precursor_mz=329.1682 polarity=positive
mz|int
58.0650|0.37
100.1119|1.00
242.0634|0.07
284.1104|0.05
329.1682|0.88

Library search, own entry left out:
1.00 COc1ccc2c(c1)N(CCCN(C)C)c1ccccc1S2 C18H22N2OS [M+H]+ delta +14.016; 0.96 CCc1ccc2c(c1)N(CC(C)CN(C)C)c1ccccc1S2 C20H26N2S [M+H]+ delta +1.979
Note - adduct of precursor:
[M+H]+
Candidate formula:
C19H24N2OS
Annotate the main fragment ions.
284.1104 C17H18NOS+; 242.0634 C14H12NOS+; 100.1119 C6H14N+; 58.0650 C3H8N+
Class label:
Organoheterocyclic compounds > Benzothiazines > Phenothiazines
Predicted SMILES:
COc1ccc2c(c1)N(CC(C)CN(C)C)c1ccccc1S2
Name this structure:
Levomepromazine
Which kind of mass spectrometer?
Orbitrap ID-X
Which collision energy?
20% (normalized)
